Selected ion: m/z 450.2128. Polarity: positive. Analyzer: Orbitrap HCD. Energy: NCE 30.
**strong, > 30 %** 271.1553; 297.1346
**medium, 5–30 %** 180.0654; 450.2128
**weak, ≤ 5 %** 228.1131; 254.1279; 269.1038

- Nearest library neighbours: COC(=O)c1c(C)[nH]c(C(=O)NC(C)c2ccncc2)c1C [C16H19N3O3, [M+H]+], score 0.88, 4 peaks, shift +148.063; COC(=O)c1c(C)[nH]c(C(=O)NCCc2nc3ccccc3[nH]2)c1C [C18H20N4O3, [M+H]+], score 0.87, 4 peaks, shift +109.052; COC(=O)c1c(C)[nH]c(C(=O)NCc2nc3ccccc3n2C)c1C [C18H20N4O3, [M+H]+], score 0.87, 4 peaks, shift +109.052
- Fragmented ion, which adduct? [M+H]+
- Anyone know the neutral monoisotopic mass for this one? 449.2063
- What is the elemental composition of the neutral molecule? C24H27N5O4
- Assigned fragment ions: 297.1346 C16H17N4O2+, 271.1553 C15H19N4O+, 228.1131 C13H14N3O+, 180.0654 C9H10NO3+
- For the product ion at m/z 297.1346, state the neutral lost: C8H11NO2
- Structure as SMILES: COc1ccc(-c2ccc(N3CCN(C(=O)Nc4cc(OC)cc(OC)c4)CC3)nn2)cc1
